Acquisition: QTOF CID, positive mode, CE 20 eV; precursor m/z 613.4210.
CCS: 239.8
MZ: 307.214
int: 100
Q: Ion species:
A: [2M+H]+
Q: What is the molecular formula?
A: C16H26N4O2
Q: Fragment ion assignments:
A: 307.214 C16H27N4O2+
